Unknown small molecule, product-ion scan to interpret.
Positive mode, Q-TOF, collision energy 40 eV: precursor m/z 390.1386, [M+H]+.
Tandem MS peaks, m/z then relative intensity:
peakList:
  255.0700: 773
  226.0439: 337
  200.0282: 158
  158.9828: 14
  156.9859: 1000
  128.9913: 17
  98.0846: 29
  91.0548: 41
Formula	C20H21ClFN3O2
Smiles	O=C(CN1CCN(C(=O)c2c(F)cccc2Cl)CC1)NCc1ccccc1
